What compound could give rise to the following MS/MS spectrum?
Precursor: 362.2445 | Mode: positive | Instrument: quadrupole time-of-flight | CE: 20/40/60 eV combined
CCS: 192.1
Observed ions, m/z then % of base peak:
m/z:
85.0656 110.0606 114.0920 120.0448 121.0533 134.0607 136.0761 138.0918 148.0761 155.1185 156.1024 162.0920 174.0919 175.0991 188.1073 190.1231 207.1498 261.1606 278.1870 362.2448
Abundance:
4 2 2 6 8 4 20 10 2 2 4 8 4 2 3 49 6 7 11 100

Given [M+H]+, one obtains M = 362.2445 - 1.0073 = 361.2372 Da.
Entry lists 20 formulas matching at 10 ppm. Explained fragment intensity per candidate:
C20H31N3O3 +1.9 ppm, 91%
C14H32N7O2P +4.7 ppm, 49%
C25H31NO -9.2 ppm, 71%
C16H27N9O +9.3 ppm, 76%
Since C20H31N3O3 explains more fragment intensity than any rival, it was chosen (+1.9 ppm, RDBE 7).
How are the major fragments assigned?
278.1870 C15H24N3O2+, loss of C5H8O
261.1606 C15H21N2O2+, loss of C5H11NO
190.1231 C12H16NO+, loss of C8H16N2O2
162.0920 C10H12NO+, loss of C10H20N2O2
138.0918 C8H12NO+, loss of C12H20N2O2
136.0761 C8H10NO+, loss of C12H22N2O2
121.0533 C7H7NO+, loss of C13H25N2O2
It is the C20H31N3O3 compound drawn as COc1ccccc1N1CCC(NC(=O)CCNC(=O)CC(C)C)CC1.
